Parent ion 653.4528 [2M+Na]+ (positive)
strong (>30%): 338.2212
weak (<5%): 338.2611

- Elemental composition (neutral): C19H29N3O
- Main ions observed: 338.2212 C19H29N3NaO+
- Which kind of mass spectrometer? Bruker timsTOF Pro 2
- Energy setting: 20/40/60 eV combined
- Collision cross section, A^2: 251.6
